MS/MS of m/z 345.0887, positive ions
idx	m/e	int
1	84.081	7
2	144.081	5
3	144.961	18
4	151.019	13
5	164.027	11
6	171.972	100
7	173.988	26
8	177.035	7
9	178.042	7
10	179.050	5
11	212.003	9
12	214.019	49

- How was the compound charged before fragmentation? [M+H]+
- Anyone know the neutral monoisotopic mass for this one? 344.0807
- Possible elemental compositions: C10H18F6N2S2 (-0.4 ppm), C23H11F3 (+0.4 ppm), C9H15ClF2N6O4 (+0.8 ppm), C14H18Cl2N4O2 (+2.2 ppm), C13H18ClN4O3P (+2.7 ppm); 109 CHNOPSFCl formulas within 10 ppm
- Chemical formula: C14H18Cl2N4O2
- Best-matching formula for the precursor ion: C14H19Cl2N4O2+
- Which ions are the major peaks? 214.019 C10H10Cl2N+; 173.988 C7H6Cl2N+; 171.972 C7H4Cl2N+
- How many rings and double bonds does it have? 7
- Inferred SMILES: CNC(=O)NCC(=O)NC1CCN(c2ccc(Cl)cc2Cl)C1
- Instrument: Bruker timsTOF Pro 2
- Which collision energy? 60 eV
- CCS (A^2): 178.2
